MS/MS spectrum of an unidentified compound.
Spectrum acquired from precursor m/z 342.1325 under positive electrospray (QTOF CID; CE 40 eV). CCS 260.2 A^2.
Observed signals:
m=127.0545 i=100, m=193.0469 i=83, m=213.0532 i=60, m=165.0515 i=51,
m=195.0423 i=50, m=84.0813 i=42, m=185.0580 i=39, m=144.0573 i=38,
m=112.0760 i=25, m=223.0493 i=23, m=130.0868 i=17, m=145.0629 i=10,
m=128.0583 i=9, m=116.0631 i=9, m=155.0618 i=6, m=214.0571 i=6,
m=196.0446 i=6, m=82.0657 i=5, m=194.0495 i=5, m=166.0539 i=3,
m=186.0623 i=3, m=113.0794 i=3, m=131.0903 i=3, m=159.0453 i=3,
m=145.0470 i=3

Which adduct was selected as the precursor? [M+H]+. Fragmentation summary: 213.0532 C11H8F3O+, 165.0515 C10H7F2+, 127.0545 C10H7+. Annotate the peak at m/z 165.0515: C10H7F2+. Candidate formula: C17H18F3NO3. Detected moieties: carboxylic acid; amide; benzene ring; pyrrolidine; trifluoromethyl. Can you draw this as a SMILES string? C1CN(C(=O)C2CC2c2ccc(C(F)(F)F)cc2)CC1(C)C(=O)O.
